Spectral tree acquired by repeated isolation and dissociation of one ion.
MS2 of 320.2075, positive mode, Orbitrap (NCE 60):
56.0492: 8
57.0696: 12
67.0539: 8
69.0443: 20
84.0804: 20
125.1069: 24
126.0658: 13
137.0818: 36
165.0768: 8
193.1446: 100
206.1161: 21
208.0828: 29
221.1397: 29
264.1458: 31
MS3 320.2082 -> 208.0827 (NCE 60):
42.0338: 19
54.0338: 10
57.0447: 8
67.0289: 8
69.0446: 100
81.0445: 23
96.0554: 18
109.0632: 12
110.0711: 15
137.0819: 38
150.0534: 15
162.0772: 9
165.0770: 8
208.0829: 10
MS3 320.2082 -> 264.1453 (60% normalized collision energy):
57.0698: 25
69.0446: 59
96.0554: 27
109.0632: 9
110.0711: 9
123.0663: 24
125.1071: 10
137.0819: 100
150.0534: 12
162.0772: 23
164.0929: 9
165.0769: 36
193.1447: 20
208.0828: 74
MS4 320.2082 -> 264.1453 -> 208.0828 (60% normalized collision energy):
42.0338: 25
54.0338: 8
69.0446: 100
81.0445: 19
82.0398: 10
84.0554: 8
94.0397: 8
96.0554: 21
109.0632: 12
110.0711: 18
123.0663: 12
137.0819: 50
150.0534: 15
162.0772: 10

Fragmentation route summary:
C16H26N5O2+ -(C8H16)-> C8H10N5O2+
C16H26N5O2+ -(C4H8)-> C12H18N5O2+ -(C4H8)-> C8H10N5O2+
1. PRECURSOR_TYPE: [M+H]+
2. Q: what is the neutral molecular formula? C16H25N5O2
3. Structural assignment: CC(C)CN1CCn2c1nc1c2c(=O)n(CC(C)C)c(=O)n1C
